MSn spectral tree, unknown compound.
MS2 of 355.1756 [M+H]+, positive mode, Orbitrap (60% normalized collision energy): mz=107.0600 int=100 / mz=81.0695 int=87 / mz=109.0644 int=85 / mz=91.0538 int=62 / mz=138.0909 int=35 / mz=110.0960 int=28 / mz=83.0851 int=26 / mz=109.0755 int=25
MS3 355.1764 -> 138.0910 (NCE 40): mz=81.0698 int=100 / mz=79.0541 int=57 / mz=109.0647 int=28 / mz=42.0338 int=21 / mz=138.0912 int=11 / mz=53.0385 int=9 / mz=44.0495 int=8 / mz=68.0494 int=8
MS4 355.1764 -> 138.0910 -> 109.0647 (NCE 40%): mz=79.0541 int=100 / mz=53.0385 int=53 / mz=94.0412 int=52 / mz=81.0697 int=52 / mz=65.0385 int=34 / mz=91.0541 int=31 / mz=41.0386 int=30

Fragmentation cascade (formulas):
C19H23N4O3+ -(C11H11N3O2)-> C8H12NO+ -(CH3N)-> C7H9O+
Formula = C19H22N4O3
Smiles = Cc1oncc1C(=O)Nc1ccc(NC(=O)C2CC23CCNCC3)cc1
